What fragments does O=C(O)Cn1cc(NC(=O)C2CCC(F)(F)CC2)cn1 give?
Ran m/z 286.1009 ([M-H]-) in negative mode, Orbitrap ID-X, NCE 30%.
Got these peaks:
major (> 30 %): [41.998 / 142.067 / 195.093 / 222.104]
moderate (5–30 %): [69.045 / 122.035 / 162.073 / 200.082 / 202.098 / 215.099 / 242.110 / 286.100]
